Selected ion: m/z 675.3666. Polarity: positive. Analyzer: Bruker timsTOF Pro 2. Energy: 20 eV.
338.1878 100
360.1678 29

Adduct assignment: [2M+H]+. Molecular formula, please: C20H23N3O2. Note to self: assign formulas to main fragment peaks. 338.1878 C20H24N3O2+.
